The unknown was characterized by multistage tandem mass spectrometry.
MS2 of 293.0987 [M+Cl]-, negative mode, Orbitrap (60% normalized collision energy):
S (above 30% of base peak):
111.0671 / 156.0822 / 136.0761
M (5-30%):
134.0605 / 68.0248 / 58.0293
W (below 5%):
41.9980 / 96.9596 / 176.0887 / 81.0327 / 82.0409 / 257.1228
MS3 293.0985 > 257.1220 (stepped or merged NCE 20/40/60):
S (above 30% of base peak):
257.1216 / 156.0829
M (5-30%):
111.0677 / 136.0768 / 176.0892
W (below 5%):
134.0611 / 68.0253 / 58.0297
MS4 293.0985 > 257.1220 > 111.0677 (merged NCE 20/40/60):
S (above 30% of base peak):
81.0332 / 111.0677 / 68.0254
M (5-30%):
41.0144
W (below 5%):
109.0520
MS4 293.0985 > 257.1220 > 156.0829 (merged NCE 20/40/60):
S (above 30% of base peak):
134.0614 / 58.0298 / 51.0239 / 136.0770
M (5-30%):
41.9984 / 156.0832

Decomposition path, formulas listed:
C11H16ClF2N4O- -(ClH)-> C11H15F2N4O- -(C7H8F2O)-> C4H7N4-
C11H16ClF2N4O- -(ClH)-> C11H15F2N4O- -(C3H4FN3)-> C8H11FNO-
formula: C11H16F2N4O
smiles: CN(Cc1ncn[nH]1)C(=O)C1CCC(F)(F)CC1
